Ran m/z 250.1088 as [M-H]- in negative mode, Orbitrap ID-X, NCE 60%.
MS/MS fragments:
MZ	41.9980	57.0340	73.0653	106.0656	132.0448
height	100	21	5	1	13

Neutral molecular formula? C13H17NO4. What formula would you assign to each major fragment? 73.0653 C4H9O-; 57.0340 C3H5O-; 41.9980 CNO-. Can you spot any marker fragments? 41.9980 = cyanate. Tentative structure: Cc1cccc(NC(=O)OC(C)(C)C)c1C(=O)O. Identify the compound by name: Boc-2-amino-6-methylbenzoic acid.
